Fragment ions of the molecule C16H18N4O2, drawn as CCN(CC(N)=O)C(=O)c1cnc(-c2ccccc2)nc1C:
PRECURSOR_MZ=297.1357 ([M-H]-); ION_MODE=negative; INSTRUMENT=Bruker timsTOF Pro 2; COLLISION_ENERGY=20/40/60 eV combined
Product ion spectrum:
|m/z|Intensity|assignment|
|---:|---:|---:|
|127.050|19|C5H7N2O2-|
|169.077|44|C11H9N2-|
|225.089|19||
|254.130|100|C15H16N3O-|
|297.139|9||
Ion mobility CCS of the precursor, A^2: 170.3
